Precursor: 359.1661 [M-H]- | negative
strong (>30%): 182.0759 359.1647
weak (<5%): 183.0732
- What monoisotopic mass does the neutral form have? 360.1732
- Write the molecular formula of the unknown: C17H24N6OS
- Assign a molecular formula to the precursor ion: C17H23N6OS-
- Major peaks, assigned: 182.0759 C8H12N3S-
- What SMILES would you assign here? CC(C)(C)c1ncc(NC(=O)N2CCC(Nc3nccs3)CC2)cn1
- Name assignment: N-(2-tert-butylpyrimidin-5-yl)-4-[(1,3-thiazol-2-yl)amino]piperidine-1-carboxamide
- MS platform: Bruker timsTOF Pro 2
- CE: 20 eV
- Collision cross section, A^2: 207.2
